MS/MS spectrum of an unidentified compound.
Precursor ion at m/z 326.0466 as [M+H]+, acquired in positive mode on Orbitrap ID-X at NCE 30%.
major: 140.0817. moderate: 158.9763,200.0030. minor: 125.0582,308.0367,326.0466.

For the [M+H]+ case the neutral comes to 326.0466 - 1.0073 = 325.0393 Da.
Formula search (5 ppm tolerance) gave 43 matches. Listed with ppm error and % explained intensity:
C10H8FN7O3S 0.0 ppm, 100%
C11H14Cl2FN3O3 -0.9 ppm, 100%
C14H13Cl2N3O2 +2.6 ppm, 100%
Rather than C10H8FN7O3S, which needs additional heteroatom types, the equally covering C14H13Cl2N3O2 is selected (+2.6 ppm, RDBE 9).
Which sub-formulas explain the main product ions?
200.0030 C9H8Cl2N+, loss of C5H6N2O2
158.9763 C7H5Cl2+, loss of C7H9N3O2
140.0817 C6H10N3O+, loss of C8H4Cl2O
Product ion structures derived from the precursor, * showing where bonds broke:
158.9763 *Cc1c(Cl)cccc1Cl
140.0817 *N(C)c1ncc(OC)cn1
Verdict: COc1cnc(N(C)C(=O)Cc2c(Cl)cccc2Cl)nc1 (formula C14H13Cl2N3O2).
